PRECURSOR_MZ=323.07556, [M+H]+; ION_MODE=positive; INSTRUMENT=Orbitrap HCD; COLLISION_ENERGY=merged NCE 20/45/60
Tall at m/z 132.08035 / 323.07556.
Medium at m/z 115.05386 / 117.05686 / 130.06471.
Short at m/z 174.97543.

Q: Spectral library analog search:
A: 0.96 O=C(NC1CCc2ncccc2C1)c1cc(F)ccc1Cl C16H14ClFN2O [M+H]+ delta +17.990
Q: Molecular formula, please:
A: C16H13ClF2N2O
Q: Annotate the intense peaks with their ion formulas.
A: 132.08035 C9H10N+; 130.06471 C9H8N+; 117.05686 C8H7N+
Q: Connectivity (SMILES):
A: O=C(NC1CCc2ncccc2C1)c1cc(F)c(Cl)cc1F
